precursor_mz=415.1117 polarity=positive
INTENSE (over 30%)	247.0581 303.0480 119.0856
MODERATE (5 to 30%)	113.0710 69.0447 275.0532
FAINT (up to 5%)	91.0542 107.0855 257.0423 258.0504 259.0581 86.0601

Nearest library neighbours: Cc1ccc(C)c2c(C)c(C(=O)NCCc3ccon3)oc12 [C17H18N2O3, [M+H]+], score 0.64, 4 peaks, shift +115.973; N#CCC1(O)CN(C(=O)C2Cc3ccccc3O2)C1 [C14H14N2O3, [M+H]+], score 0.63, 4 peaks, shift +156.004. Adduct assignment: [M+H]+. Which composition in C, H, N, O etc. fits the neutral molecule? C24H18N2O3S. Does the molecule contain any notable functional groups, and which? benzene ring, morpholine, thiophene. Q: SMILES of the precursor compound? O=c1nc(N2CCOCC2)oc2c(-c3cccc4c3sc3ccccc34)cccc12. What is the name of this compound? LTURM34. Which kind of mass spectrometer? Orbitrap ID-X. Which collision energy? NCE 60%.
